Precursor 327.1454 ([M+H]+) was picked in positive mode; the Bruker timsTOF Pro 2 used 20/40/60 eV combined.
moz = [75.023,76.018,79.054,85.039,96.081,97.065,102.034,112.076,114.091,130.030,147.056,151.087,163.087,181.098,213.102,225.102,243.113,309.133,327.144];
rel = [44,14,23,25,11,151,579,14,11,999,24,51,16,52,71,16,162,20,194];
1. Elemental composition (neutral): C17H18N4O3
2. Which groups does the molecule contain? amide, nitrile, benzene ring
3. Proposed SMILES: Cc1noc(C(NC(=O)c2cccc(C#N)c2)C2CCOCC2)n1
